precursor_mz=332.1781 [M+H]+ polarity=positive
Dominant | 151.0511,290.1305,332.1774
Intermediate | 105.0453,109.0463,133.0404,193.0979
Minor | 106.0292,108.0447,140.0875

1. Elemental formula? C18H22FN3O2
2. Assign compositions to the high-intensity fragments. 290.1305 C15H17FN3O2+, 151.0511 C7H7N2O2+, 109.0463 C7H6F+
3. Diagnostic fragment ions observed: 109.0463 = fluorobenzyl
4. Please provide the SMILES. CCCOc1ccc(CNC(=O)N(C)Cc2ccc(F)cc2)cn1
5. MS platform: Bruker timsTOF Pro 2
6. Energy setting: 20/40/60 eV combined
